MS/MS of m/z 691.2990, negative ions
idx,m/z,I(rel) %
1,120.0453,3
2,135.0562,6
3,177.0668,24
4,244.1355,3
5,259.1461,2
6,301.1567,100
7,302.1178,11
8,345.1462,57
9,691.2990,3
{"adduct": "[2M-H]-", "formula": "C18H22N2O5", "rdbe": "9", "groups": "carboxylic acid; amide; lactam; benzene ring", "smiles": "CN1C(=O)COc2ccc(NC(=O)C3(C(=O)O)C(C)(C)C3(C)C)cc21", "instrument": "Bruker timsTOF Pro 2", "collision_energy": "20/40/60 eV combined", "ccs": "248.4"}
